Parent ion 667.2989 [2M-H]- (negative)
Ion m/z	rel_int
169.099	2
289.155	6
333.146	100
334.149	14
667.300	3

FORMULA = C17H22N2O5
FRAGMENTS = 333.146 C17H21N2O5-, 289.155 C16H21N2O3-
SMILES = COc1ccc(CNC(=O)C2CC(=O)N(C(C)C)C2)cc1C(=O)O
INSTRUMENT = Bruker timsTOF Pro 2
COLLISION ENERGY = 20 eV
CCS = 254.1
